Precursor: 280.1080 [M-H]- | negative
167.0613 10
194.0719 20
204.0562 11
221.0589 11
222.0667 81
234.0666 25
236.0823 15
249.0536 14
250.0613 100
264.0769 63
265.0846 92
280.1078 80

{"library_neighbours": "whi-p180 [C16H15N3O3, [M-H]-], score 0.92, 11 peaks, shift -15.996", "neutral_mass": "281.1164", "formula": "C16H15N3O2", "fragments": "265.0846 C15H11N3O2-; 250.0613 C14H8N3O2-; 222.0667 C13H8N3O-", "rdbe": "11", "groups": "methoxy, aniline nitrogen, benzene ring, pyrimidine", "smiles": "COc1cc2ncnc(Nc3ccccc3)c2cc1OC", "name": "6,7-dimethoxy-N-phenylquinazolin-4-amine", "instrument": "Orbitrap ID-X, MSn scans merged into one pseudo-MS2", "collision_energy": "stepped or merged NCE 20/30/40/60"}
